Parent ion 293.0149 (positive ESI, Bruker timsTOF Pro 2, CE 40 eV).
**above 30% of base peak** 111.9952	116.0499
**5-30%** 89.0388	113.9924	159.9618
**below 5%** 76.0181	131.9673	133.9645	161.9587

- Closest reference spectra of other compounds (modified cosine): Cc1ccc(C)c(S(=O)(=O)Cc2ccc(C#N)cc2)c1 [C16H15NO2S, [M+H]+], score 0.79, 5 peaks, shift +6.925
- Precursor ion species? [M+H]+
- Empirical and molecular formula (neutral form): C13H9ClN2O2S
- Identify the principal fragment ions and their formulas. 159.9618 C5H3ClNOS+, 131.9673 C4H3ClNS+, 116.0499 C8H6N+, 111.9952 C5H3ClN+, 89.0388 C7H5+
- Canonical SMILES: c1ccc(Cl)c(S(=O)(=O)Cc2cccc(C#N)c2)n1
